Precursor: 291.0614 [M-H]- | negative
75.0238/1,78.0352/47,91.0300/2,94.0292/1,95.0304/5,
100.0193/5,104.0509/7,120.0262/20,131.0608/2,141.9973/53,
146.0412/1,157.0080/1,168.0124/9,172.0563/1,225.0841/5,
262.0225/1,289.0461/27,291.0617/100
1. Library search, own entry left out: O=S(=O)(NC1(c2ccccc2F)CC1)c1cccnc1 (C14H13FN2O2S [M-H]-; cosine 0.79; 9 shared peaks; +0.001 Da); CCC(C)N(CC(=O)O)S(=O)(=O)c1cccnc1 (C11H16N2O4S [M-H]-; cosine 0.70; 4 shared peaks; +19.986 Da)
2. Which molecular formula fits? C14H13FN2O2S
3. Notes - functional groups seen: sulfonamide, benzene ring, pyridine, aryl fluoride
4. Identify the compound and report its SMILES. O=S(=O)(NC1(c2cccc(F)c2)CC1)c1cccnc1
5. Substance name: N-[1-(3-fluorophenyl)cyclopropyl]pyridine-3-sulfonamide
6. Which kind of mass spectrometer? Bruker timsTOF Pro 2
7. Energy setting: 20/40/60 eV combined
8. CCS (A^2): 159.7
